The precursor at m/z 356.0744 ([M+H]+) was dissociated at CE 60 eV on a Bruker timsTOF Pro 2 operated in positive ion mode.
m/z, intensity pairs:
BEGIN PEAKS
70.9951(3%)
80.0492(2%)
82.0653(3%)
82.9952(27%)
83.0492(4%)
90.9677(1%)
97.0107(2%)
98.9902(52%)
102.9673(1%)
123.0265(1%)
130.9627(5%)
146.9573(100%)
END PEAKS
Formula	C14H17N3O4S2
Smiles	O=S(=O)(NCC1CCC(c2nc(C3CC3)no2)O1)c1cccs1
Name	N-{[(2R,5S)-5-(3-cyclopropyl-1,2,4-oxadiazol-5-yl)oxolan-2-yl]methyl}thiophene-2-sulfonamide
